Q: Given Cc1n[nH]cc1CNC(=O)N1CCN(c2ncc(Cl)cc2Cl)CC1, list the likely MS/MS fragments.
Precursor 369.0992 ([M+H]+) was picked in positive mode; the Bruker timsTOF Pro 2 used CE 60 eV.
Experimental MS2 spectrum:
68.0502	6
83.0607	14
95.0608	100
145.9559	11
153.0220	9
162.9827	7
188.9985	50
216.0101	9
Ion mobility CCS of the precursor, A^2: 172.3
